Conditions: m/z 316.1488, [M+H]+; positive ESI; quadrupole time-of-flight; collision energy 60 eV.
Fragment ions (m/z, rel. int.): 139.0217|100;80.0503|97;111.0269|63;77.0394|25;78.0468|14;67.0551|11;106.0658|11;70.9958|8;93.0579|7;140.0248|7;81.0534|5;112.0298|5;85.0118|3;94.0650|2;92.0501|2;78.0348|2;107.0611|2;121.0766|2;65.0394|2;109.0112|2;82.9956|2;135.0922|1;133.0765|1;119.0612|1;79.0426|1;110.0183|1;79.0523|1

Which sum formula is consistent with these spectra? C17H21N3OS. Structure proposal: Cc1cc(C(=O)N2CCN(Cc3ccncc3)CC2)c(C)s1.
